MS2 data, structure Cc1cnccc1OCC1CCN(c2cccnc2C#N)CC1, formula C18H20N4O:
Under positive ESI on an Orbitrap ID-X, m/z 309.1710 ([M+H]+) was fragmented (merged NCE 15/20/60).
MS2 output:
200.1181 | 100% (C12H14N3+)
183.0914 | 7% (C12H11N2+)
168.0679 | 3% (C11H8N2+)
146.0709 | 5% (C8H8N3+)
132.0552 | 10% (C7H6N3+)
110.0597 | 3% (C6H8NO+)
69.0695 | 12% (C5H9+)
